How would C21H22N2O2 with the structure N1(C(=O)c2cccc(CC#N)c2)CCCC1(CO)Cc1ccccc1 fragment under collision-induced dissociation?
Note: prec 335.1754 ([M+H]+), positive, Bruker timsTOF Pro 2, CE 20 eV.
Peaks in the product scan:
91.0555;8 129.0709;8 144.0453;100
157.1021;37 161.0721;15 173.0717;11
174.1287;42 175.1210;9 305.1657;2
317.1658;99 335.1765;97
